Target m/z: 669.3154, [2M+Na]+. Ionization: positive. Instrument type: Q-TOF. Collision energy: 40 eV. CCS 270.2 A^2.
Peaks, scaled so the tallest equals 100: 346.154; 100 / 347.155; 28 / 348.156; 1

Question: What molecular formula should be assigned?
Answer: C19H21N3O2
